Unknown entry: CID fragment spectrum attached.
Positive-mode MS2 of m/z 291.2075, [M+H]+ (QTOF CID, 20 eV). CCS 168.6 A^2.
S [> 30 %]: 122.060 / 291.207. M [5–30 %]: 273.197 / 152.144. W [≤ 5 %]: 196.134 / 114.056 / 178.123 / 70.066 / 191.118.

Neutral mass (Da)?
290.1994
State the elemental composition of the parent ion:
C17H27N2O2+
Major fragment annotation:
273.197 C17H25N2O+; 152.144 C10H18N+; 122.060 C7H8NO+
Fragment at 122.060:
C7H8NO+
What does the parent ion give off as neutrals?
H2O (water) to 273.197
Formula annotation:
C17H26N2O2
Anyone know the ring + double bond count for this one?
6
What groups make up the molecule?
amide, alcohol, pyrrolidine
Propose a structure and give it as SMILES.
Cc1ccc(C(=O)N2CCCC2C2CCCCC2O)n1C
